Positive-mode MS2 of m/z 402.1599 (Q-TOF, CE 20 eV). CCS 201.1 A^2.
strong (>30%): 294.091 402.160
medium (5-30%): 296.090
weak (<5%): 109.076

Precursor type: [M+H]+
Best-fit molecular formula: C19H23N5O3S
Peak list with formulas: 294.091 C13H16N3O3S+
functional_groups: amide; sulfonamide; benzene ring; pyridine; imidazole
Output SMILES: CCCn1c(CCC(=O)Nc2ccc(C)cn2)nc2cc(S(N)(=O)=O)ccc21
